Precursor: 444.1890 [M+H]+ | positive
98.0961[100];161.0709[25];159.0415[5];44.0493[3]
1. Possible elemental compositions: C24H24F3N3O2 (-0.8 ppm), C19H36ClFNO3PS (-2.0 ppm), C21H26ClN7O2 (-4.3 ppm); 81 CHNOPSFCl formulas within 5 ppm
2. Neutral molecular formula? C24H24F3N3O2
3. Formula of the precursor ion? C24H25F3N3O2+
4. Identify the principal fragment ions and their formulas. 161.0709 C9H9N2O+; 159.0415 C8H6F3+; 98.0961 C6H12N+
5. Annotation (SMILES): C1CN(C(=O)Cc2cccc(C(F)(F)F)c2)CCC1Cn1c(C)nc2ccccc2c1=O
6. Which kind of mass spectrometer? Orbitrap ID-X
7. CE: NCE 60
